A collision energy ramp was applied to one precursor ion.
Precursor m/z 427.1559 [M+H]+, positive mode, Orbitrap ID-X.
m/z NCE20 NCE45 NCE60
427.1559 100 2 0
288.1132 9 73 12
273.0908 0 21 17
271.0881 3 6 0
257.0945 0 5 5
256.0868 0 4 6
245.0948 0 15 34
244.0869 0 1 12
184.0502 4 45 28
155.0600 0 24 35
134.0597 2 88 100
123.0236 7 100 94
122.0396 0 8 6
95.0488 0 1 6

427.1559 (C25H20FN4O2+) dominates at low energy and 134.0597 (C8H8NO+) at high energy.
Main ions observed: 288.1132 C18H14N3O+, 244.0869 C16H10N3+, 184.0502 C10H6N3O+, 155.0600 C10H7N2+, 134.0597 C8H8NO+, 123.0236 C7H4FO+. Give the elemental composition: C25H19FN4O2. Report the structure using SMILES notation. COc1ccc(C2=NN(C(=O)c3ccccc3F)C(c3ccc4nccnc4c3)C2)cc1.
